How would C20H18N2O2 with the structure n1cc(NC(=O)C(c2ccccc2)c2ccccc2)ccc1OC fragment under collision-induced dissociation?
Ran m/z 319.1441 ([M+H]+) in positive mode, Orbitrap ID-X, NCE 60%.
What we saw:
**STRONG [above 30% of base peak]** 110.0473 [C5H6N2O+] 125.0708 [C6H9N2O+] 151.0501 [C7H7N2O2+] 167.0855 [C13H11+]
**MEDIUM [5-30%]** 109.0394 [C5H5N2O+] 124.0629 [C6H8N2O+] 165.0699 [C13H9+]
